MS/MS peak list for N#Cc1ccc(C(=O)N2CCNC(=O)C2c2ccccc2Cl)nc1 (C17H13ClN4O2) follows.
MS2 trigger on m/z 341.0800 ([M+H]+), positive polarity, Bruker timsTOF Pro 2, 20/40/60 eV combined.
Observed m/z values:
DOMINANT (30-100%)	174.067 [C9H8N3O+]; 103.030 [C6H3N2+]; 130.041; 313.086 [C16H14ClN4O+]; 173.083 [C9H9N4+]
INTERMEDIATE (5-30%)	131.025 [C7H3N2O+]; 171.067 [C9H7N4+]; 125.016 [C7H6Cl+]; 140.027 [C7H7ClN+]; 160.052; 229.072 [C11H9N4O2+]; 117.045 [C7H5N2+]; 189.078 [C9H9N4O+]; 172.051 [C9H6N3O+]
